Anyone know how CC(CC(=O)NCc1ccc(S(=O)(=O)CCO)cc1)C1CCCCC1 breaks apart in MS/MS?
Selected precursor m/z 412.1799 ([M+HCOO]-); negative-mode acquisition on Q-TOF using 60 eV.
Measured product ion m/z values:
ms2 <- data.frame(x = c(120.043, 120.045, 120.048, 147.055, 168.014, 168.140, 250.035, 258.182),
  int = c(0.07, 0.05, 0.10, 0.04, 0.30, 1.00, 0.04, 0.06))
